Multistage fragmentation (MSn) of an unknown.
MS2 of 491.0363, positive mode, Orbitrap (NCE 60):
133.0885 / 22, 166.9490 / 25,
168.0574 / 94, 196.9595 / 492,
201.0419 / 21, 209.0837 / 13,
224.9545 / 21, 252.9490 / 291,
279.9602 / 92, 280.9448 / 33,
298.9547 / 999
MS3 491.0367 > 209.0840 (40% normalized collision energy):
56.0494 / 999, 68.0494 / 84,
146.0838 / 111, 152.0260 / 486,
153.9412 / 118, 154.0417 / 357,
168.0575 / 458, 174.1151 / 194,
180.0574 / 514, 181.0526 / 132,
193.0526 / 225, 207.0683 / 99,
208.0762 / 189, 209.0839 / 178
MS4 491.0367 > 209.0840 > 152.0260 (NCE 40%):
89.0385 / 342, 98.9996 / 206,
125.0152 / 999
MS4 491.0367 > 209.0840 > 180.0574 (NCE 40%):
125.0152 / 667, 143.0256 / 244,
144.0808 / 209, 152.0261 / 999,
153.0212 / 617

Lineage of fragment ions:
C22H21BrClN2O4+ -(C11H7BrO4)-> C11H14ClN2+ -(C3H7N)-> C8H7ClN+
C22H21BrClN2O4+ -(C11H7BrO4)-> C11H14ClN2+ -(CH3N)-> C10H11ClN+
What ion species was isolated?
[M+H]+
What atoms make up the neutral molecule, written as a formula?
C22H20BrClN2O4
Annotated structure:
COc1cc(Br)cc2cc(C(=O)N3CCN(c4ccc(C)c(Cl)c4)CC3)c(=O)oc12
